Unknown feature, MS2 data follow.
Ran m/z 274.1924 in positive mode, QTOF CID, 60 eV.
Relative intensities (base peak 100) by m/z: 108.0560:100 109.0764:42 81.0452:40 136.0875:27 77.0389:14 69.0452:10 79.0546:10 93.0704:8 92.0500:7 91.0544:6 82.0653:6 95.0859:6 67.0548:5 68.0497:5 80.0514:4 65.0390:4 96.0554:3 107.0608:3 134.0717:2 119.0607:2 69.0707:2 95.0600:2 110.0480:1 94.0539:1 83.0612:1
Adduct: [M+H]+
Formula: C16H23N3O
Groups: amide; pyrimidine
Smiles: O=C(CCCC1CCCC1)Nc1cnc(C2CC2)nc1
